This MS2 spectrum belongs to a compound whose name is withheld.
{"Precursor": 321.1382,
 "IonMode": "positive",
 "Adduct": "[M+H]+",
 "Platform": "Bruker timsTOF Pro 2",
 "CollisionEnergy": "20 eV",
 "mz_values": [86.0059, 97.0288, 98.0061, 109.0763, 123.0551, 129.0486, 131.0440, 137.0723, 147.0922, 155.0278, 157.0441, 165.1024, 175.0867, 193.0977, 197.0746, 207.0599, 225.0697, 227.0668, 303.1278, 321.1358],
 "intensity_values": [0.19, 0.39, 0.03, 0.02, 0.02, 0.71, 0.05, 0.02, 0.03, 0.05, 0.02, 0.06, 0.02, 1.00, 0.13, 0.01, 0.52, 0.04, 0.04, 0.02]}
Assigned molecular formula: C15H20N4O2S. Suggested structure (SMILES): CCn1cc(C2OCCC2C(=O)N(C)Cc2nccs2)cn1.
